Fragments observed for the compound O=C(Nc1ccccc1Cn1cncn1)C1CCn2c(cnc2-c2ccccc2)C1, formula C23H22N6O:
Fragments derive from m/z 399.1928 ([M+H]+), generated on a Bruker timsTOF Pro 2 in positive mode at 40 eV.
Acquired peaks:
strong (>30%): 330.161 [C21H20N3O+] 197.108 [C13H13N2+]
medium (5-30%): 210.093 [C14H12NO+] 225.103 [C14H13N2O+] 399.193 [C23H23N6O+] 182.061 [C12H8NO+] 157.077 [C10H9N2+]
weak (<5%): 209.108 [C14H13N2+] 106.066 [C7H8N+] 186.092 [C12H12NO+] 227.119 [C14H15N2O+] 262.135 [C17H16N3+] 147.092
CCS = 201.0
